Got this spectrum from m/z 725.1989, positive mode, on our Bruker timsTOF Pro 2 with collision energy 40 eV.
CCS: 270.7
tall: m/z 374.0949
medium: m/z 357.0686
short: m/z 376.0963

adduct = [2M+Na]+
formula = C19H17N3O2S
precursor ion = C38H34N6NaO4S2+
